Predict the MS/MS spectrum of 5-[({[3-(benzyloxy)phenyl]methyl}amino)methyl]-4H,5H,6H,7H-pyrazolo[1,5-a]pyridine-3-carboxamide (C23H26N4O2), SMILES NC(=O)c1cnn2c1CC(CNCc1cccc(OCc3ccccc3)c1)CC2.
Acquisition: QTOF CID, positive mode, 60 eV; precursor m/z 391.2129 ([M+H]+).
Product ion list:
91.0547 100 C7H7+
141.0706 15 C11H9+
161.0719 14 C9H9N2O+
178.0791 11 C14H10+
179.0864 8 C14H11+
154.0782 7 C12H10+
182.0732 5
153.0704 4 C12H9+
181.0655 4 C13H9O+
107.0499 4 C7H7O+
134.0604 4 C8H8NO+
128.0624 3 C10H8+
167.0868 3 C13H11+
152.0628 3
129.0701 3 C10H9+
115.0550 2 C9H7+
Ion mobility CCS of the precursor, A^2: 191.8
